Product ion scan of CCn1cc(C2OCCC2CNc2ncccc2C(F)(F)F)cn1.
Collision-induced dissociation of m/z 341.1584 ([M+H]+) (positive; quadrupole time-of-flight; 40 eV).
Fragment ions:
above 30% of base peak: 128.0308 [C6H4F2N+] / 155.0417 [C7H5F2N2+] / 167.1182 [C9H15N2O+] / 175.0480 [C7H6F3N2+]. 5-30%: 94.0656 [C6H8N+] / 109.0764 [C6H9N2+] / 121.0763 [C7H9N2+] / 137.1074 [C8H13N2+] / 149.1077 [C9H13N2+] / 151.0870 [C8H11N2O+] / 161.1076 [C10H13N2+] / 179.1182 [C10H15N2O+].
